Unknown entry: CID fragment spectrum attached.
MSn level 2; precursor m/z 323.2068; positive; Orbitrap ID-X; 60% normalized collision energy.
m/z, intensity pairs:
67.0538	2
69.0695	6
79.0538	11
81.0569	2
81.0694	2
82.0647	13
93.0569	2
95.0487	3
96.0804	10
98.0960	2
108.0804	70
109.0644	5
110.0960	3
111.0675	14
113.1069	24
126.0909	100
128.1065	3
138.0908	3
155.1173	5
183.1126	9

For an [M+H]+ ion, the uncharged species has mass 323.2068 - 1.0073 = 322.1995 Da.
Candidate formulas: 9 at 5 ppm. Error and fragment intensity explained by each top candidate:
C10H27N8O2P +0.2 ppm, 100%
C11H27ClN8O -0.3 ppm, 64%
C9H23FN10O2 +1.8 ppm, 100%
C16H26N4O3 -3.0 ppm, 100%
C14H25F3N4O +4.6 ppm, 97%
Coverage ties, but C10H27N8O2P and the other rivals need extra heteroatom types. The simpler C16H26N4O3 is right (-3.0 ppm; RDBE 6).
Product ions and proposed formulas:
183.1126 C9H15N2O2+, loss of C7H12N2O
126.0909 C7H12NO+, loss of C9H15N3O2
113.1069 C6H13N2+, loss of C10H14N2O3
109.0644 C7H9O+, loss of C9H18N4O2
108.0804 C7H10N+, loss of C9H17N3O3
96.0804 C6H10N+, loss of C10H17N3O3
82.0647 C5H8N+, loss of C11H19N3O3
79.0538 C6H7+, loss of C10H20N4O3
69.0695 C5H9+, loss of C11H18N4O3
Likely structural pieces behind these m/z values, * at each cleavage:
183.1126 *CNC1C(=O)NCC12CCOCC2
69.0695 *CCC(C)C
This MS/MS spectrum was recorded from C1COCCC12CNC(=O)C2NCc1nc(CCC(C)C)no1, which has the formula C16H26N4O3.
